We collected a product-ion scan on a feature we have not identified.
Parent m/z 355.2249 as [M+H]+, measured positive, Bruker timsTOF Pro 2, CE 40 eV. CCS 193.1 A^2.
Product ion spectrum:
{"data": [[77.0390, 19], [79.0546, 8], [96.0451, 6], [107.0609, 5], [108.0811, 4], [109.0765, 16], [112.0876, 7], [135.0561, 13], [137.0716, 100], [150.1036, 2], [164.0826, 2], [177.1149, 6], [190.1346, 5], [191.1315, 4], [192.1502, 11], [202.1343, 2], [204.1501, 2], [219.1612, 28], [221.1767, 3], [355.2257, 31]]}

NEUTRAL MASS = 354.2168
PRECURSOR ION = C19H27N6O+
FRAGMENTS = 219.1612 C12H19N4+, 192.1502 C11H18N3+, 137.0716 C7H9N2O+, 135.0561 C7H7N2O+, 112.0876 C5H10N3+, 109.0765 C6H9N2+, 79.0546 C6H7+, 77.0390 C6H5+
FORMULA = C19H26N6O
RDBE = 10
GROUPS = amide; pyrrolidine
SMILES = Cc1cc(C(=O)N2CC(c3nc(C(C)C)n[nH]3)C(C3CC3)C2)c(C)nn1
